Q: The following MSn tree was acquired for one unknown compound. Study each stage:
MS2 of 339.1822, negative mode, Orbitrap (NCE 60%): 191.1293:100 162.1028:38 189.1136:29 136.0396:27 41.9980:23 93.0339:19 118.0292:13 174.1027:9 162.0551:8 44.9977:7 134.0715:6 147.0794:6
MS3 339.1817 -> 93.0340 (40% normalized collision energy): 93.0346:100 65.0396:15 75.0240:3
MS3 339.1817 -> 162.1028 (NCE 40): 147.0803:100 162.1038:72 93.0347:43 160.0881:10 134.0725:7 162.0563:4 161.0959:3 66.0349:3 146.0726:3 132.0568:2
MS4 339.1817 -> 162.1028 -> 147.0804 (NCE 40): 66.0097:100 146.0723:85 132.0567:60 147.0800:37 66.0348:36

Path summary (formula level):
C19H23N4O2- -(C13H18N4O)-> C6H5O-
C19H23N4O2- -(C10H11NO2)-> C9H12N3- -(CH3)-> C8H9N3-
- Adduct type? [M-H]-
- What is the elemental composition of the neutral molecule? C19H24N4O2
- Structure, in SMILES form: c1ccc(C(=O)N2CCC(c3nc(C4CC4)n[nH]3)CC2)c(OCC)c1
- What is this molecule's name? 4-(5-CYCLOPROPYL-4H-1,2,4-TRIAZOL-3-YL)-1-(2-ETHOXYBENZOYL)PIPERIDINE
